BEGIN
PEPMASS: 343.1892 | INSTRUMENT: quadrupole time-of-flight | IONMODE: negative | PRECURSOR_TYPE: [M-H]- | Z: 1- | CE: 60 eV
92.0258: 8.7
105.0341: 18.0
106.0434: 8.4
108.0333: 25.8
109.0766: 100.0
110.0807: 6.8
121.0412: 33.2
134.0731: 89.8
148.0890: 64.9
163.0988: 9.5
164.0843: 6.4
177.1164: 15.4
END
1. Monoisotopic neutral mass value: 344.1961
2. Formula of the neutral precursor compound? C17H24N6O2
3. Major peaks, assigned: 177.1164 C9H13N4-; 164.0843 C8H10N3O-; 163.0988 C8H11N4-; 148.0890 C8H10N3-; 134.0731 C7H8N3-; 121.0412 C6H5N2O-; 109.0766 C6H9N2-; 92.0258 C4H2N3-
4. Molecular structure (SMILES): CCCc1[nH]ncc1C(=O)N1CCOC(c2ccnc(N(C)C)n2)C1
5. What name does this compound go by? N,N-dimethyl-4-[4-(5-propyl-1H-pyrazole-4-carbonyl)morpholin-2-yl]pyrimidin-2-amine
